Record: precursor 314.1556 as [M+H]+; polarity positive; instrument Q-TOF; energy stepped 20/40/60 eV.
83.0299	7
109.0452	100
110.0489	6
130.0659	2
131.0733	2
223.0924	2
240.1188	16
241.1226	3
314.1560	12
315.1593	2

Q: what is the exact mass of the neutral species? 313.1478. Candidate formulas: C10H22F2N5O2P (+1.3 ppm), C13H28ClNO3S (+1.5 ppm), C19H20FNO2 (+1.6 ppm), C9H18F3N7O2 (+2.9 ppm), C14H20F5NO (+5.8 ppm); 29 CHNOPSFCl formulas within 10 ppm. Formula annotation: C19H20FNO2. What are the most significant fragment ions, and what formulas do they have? 240.1188 C16H15FN+; 109.0452 C7H6F+. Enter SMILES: CCOC(=O)C1(NCc2ccc(F)cc2)Cc2ccccc2C1.
